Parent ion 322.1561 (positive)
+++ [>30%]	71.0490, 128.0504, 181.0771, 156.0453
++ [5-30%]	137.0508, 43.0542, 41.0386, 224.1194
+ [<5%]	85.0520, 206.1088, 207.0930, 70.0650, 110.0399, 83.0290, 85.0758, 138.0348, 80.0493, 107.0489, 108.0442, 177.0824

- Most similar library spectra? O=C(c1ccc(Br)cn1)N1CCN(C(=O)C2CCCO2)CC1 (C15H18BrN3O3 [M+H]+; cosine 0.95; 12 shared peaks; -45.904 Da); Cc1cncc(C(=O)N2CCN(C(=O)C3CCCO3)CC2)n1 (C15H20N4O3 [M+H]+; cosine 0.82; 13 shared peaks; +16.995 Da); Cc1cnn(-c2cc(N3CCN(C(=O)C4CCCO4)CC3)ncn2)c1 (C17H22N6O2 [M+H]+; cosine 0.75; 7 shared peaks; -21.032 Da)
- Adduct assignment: [M+H]+
- Give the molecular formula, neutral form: C16H20FN3O3
- Main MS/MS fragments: 181.0771 C9H10FN2O+; 137.0508 C7H6FN2+; 71.0490 C4H7O+; 43.0542 C3H7+; 41.0386 C3H5+
- What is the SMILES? Cc1cnc(C(=O)N2CCN(C(=O)C3CCCO3)CC2)c(F)c1
- Instrument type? Orbitrap ID-X
- Which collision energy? NCE 60
